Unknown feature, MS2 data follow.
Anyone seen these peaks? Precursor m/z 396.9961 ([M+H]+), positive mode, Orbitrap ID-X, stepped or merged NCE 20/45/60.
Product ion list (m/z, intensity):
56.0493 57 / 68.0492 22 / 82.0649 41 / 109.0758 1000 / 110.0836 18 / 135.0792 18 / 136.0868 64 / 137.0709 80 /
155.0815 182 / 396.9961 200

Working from [M+H]+: M = 396.9961 - 1.0073 = 395.9888 Da.
Elemental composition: C14H13BrN4O3S, -0.9 ppm, RDBE 10.
Working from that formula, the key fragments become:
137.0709 C7H9N2O+, loss of C7H5BrN2O2S
136.0868 C7H10N3+, loss of C7H4BrNO3S
109.0758 C6H9N2+, loss of C8H5BrN2O3S
Structural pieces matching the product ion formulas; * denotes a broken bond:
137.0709 *C(=O)Cc1cnn(C)c1C
109.0758 *Cc1cnn(C)c1C
Annotation: Cc1c(CC(=O)NS(=O)(=O)c2cc(Br)cc(C#N)c2)cnn1C, C14H13BrN4O3S
